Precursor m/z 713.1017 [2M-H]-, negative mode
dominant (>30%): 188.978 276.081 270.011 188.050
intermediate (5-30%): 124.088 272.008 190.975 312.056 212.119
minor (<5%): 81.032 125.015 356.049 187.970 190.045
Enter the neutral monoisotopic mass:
357.0550
Deduce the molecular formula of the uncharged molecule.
C14H16ClN3O4S
What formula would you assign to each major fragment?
276.081 C13H14N3O2S-, 270.011 C10H9ClN3O2S-, 188.050 C6H10N3O2S-, 124.088 C6H10N3-
Report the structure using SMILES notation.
Cc1c(Cl)cc(S(=O)(=O)Nc2ccn(C(C)C)n2)cc1C(=O)O
Instrument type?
Bruker timsTOF Pro 2
Which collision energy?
60 eV
CCS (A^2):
250.8
